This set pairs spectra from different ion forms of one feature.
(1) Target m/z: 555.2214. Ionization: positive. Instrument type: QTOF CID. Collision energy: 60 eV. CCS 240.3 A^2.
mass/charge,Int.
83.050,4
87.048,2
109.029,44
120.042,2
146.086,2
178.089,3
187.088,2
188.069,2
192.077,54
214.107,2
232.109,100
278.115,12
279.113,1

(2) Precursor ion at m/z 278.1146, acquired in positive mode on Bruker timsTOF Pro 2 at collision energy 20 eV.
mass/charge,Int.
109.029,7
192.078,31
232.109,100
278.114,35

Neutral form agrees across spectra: 277.1071 from 555.2214 as [2M+H]+, 277.1073 from 278.1146 as [M+H]+.
Q: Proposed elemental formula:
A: C13H15N3O4
Q: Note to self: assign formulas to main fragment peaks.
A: from the [M+H]+ precursor, 232.109 C12H14N3O2+, 192.078 C9H10N3O2+, 109.029 C6H5O2+
Q: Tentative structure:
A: Cc1cc(C(=O)Nc2cnn(C(C)(C)C(=O)O)c2)co1
